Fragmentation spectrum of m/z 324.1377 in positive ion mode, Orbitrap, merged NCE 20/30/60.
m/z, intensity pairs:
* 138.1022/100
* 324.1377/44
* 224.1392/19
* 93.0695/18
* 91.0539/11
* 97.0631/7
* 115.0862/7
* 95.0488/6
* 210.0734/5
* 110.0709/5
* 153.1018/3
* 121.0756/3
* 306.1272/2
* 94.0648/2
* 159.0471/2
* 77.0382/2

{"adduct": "[M+H]+", "formula": "C15H21N3O3S", "smiles": "c1(C2CC2)[nH]nc(NC(=O)C2CC23CCS(=O)(=O)CC3)c1C"}
